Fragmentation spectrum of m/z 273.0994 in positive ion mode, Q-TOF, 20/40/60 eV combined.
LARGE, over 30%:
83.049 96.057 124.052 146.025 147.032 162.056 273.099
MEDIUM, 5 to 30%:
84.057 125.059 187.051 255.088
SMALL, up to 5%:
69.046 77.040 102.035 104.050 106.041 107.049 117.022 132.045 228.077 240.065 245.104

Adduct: [M+H]+
Neutral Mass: 272.0909
Precursor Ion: C13H13N4O3+
Fragments: 255.088 C13H11N4O2+, 187.051 C10H7N2O2+, 162.056 C9H8NO2+, 146.025 C8H4NO2+, 125.059 C7H9O2+, 124.052 C5H6N3O+, 96.057 C4H6N3+, 84.057 C3H6N3+
Formula: C13H12N4O3
Smiles: COc1cc(C#N)ccc1OCC(=O)Nc1cc[nH]n1
